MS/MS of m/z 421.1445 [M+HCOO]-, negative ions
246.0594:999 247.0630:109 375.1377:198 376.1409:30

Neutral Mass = 376.1457
Formula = C19H24N2O4S
Neutral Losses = CH2O2 (formic acid from the adduct) to 375.1377
Smiles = Cc1ccc(S(=O)(=O)N(CCC(=O)NC(C)CO)c2ccccc2)cc1
Instrument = Bruker timsTOF Pro 2
Collision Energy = 20 eV
Ccs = 192.2
